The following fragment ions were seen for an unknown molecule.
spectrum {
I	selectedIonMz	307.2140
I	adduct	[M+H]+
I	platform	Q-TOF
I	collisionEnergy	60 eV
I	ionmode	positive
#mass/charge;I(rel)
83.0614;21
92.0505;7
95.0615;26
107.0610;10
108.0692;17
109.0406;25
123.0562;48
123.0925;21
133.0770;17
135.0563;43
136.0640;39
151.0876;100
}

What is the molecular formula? C16H26N4O2
Resolved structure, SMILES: Cc1n[nH]c(C(C)C)c1C(=O)N1CCN(CC(C)C)C(=O)C1
